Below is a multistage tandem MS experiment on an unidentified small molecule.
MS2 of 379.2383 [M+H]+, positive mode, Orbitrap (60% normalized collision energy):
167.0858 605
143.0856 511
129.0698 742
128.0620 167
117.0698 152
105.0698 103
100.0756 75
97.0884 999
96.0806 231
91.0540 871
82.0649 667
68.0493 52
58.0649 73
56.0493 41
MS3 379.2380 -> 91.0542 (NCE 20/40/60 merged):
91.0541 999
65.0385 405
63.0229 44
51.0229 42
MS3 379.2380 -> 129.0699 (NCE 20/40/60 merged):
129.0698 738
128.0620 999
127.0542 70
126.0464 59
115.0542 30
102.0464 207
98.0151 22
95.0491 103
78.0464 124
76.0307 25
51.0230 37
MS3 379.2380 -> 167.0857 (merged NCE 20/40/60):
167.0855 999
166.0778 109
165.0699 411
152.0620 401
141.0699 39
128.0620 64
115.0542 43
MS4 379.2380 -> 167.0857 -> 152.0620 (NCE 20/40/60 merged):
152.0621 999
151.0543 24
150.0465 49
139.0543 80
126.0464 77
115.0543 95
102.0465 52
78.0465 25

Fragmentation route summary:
C24H31N2O2+ -(C17H24N2O2)-> C7H7+
C24H31N2O2+ -(C11H20N2O2)-> C13H11+ -(CH3)-> C12H8+
Question: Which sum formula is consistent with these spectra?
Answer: C24H30N2O2
Question: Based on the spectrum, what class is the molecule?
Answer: Diphenylmethanes
Question: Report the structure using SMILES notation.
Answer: CCN1CC(CCN2CCOCC2)C(c2ccccc2)(c2ccccc2)C1=O
Question: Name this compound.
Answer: doxapram
